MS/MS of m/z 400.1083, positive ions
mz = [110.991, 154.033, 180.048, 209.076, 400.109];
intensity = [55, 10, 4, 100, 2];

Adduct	[M+H]+
Formula	C18H17N5O4S
Precursor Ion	C18H18N5O4S+
Smiles	O=C(c1cccs1)N1CCN(Cc2nnc(-c3ccc([N+](=O)[O-])cc3)o2)CC1
Name	1-{[5-(4-nitrophenyl)-1,3,4-oxadiazol-2-yl]methyl}-4-(thiophene-2-carbonyl)piperazine
Instrument	Bruker timsTOF Pro 2
Collision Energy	stepped 20/40/60 eV
Ccs	202.2
